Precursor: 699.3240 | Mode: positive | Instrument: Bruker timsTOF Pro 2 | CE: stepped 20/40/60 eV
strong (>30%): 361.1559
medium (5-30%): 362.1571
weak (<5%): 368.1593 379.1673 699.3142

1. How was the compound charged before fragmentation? [2M+Na]+
2. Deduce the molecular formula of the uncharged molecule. C17H26N2O3S
3. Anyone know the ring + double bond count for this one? 6
